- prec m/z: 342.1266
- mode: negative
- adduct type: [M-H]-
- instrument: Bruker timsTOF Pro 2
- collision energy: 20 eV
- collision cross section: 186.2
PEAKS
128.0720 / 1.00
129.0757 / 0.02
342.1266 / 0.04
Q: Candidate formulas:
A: C15H19F2N3O4 (-1.4 ppm), C16H15F2N7 (-5.3 ppm), C14H24ClF2NO4 (-6.7 ppm), C18H21ClF3N (+7.0 ppm), C14H14FN9O (+9.7 ppm); 60 CHNOPSFCl formulas within 10 ppm
Q: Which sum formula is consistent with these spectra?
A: C15H19F2N3O4
Q: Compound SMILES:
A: C1CN(C(=O)NCc2cccnc2OCC(F)F)CCC1C(=O)O
Q: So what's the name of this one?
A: 1-({[2-(2,2-difluoroethoxy)pyridin-3-yl]methyl}carbamoyl)piperidine-4-carboxylic acid
